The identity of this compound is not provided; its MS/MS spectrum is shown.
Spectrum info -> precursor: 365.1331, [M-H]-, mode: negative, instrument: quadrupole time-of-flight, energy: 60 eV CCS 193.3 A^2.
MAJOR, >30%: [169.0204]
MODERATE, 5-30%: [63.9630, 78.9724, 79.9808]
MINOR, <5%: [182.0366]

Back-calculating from [M-H]-, 365.1331 + 1.0073 yields a neutral mass of 366.1404 Da.
94 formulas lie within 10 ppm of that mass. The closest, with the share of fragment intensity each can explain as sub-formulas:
C21H22N2O2S +0.5 ppm, 100%
C11H20F2N8O2S +1.6 ppm, 100%
C18H23FN2O3S -2.6 ppm, 100%
C19H27O3PS -4.0 ppm, 100%
The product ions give C21H22N2O2S and C19H27O3PS the same support; formula: C21H22N2O2S (+0.5 ppm, RDBE 12).
Can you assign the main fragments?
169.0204 C7H7NO2S-, loss of C14H14N
79.9808 H2NO2S-, loss of C21H19N
78.9724 HNO2S-, loss of C21H20N
63.9630 O2S-, loss of C21H21N2
Portions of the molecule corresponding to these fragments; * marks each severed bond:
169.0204 *Cc1ccc(S(N)(=O)=O)cc1
79.9808 *S(N)(=O)=O
78.9724 *S(N)(=O)=O
Name: 4-{2-[(diphenylmethyl)amino]ethyl}benzene-1-sulfonamide; Formula: C21H22N2O2S; SMILES: NS(=O)(=O)c1ccc(CCNC(c2ccccc2)c2ccccc2)cc1
